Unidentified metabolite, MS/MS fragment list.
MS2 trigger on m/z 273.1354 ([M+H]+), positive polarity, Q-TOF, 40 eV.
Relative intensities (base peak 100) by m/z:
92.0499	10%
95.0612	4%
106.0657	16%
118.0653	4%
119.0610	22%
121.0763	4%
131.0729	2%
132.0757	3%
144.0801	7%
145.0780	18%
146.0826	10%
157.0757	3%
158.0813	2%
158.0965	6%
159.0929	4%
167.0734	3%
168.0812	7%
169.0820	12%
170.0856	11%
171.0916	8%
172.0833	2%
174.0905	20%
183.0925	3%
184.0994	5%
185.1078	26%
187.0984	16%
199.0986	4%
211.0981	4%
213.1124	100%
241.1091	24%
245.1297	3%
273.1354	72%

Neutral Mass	272.1273
Precursor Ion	C14H17N4O2+
Neutral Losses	CH4O (methanol) to 241.1091
Formula	C14H16N4O2
Rdbe	9
Smiles	COC(=O)C1CCc2nnc(-c3ncccc3C)n2C1
